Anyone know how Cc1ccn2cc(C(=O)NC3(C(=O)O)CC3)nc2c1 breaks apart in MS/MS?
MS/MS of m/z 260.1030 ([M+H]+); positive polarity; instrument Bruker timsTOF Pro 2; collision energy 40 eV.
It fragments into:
{"peak_mz": [77.0390, 104.0498, 131.0609, 159.0559, 177.0666, 214.0984], "relInt": [6, 14, 47, 100, 2, 7]}
Collision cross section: 160.7
